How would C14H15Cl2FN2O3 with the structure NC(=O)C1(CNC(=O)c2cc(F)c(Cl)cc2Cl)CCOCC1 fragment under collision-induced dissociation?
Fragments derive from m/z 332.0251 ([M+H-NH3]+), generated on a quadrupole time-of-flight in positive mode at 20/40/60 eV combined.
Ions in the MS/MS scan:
{(190.9479; 100) C7H2Cl2FO+; (97.0654; 69) C6H9O+; (162.9521; 35) C6H2Cl2F+; (304.0314; 33) C13H13Cl2FNO2+; (274.0204; 22) C12H11Cl2FNO+; (332.0255; 8) C14H13Cl2FNO3+; (79.0545; 6) C6H7+}
